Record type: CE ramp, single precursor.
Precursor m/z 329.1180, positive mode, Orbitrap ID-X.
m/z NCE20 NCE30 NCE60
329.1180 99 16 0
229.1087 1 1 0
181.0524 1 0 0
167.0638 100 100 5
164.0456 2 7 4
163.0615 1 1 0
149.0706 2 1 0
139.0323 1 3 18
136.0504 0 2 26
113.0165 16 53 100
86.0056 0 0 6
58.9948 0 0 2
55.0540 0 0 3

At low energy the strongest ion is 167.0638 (C8H11N2S+), but at high energy 113.0165 (C4H5N2S+) outgrows it.
{"adduct": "[M+H]+", "formula": "C15H16N6OS", "smiles": "O=C(NC1CCN(c2nccs2)CC1)c1ccc2[nH]cnc2n1"}
